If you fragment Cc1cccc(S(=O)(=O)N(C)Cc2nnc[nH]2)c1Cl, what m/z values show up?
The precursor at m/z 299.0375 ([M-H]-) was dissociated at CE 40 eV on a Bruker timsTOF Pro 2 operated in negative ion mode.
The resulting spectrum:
64.971:8[HO2S-] 93.995:4 154.043:24 155.055:3 218.006:100[C8H9ClNO2S-] 218.037:2
